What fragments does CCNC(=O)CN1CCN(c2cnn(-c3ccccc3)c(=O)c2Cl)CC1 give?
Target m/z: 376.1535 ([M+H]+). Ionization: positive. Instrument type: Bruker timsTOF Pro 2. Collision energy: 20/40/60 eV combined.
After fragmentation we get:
m_z: [376.1538, 303.1016, 288.0785, 268.1325, 267.1248, 260.0596, 232.0282, 198.0573, 145.0406, 105.0456, 77.0393]
intensity: [100, 80, 9, 23, 7, 21, 6, 6, 2, 3, 5]
assignment: ["C18H23ClN5O2+", "C15H16ClN4O+", null, null, "C15H15N4O+", "C13H11ClN3O+", "C11H7ClN3O+", null, null, "C6H5N2+", "C6H5+"]
CCS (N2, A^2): 200.7
